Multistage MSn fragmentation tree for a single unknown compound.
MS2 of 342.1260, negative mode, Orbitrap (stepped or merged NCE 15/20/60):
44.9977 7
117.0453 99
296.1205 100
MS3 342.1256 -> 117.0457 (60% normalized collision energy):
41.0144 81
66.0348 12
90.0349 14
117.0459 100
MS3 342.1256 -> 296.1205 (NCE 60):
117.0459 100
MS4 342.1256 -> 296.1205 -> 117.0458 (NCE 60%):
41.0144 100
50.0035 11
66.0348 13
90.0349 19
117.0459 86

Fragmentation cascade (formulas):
C18H17FN3O3- -(C11H12FNO3)-> C7H5N2-
C18H17FN3O3- -(CH2O2)-> C17H15FN3O- -(C10H10FNO)-> C7H5N2-
- Adduct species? [M+HCOO]-
- Which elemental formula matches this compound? C17H16FN3O
- Translate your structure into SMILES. O=C(Nc1ccc(F)cc1)C(C)Cn1ncc2ccccc21
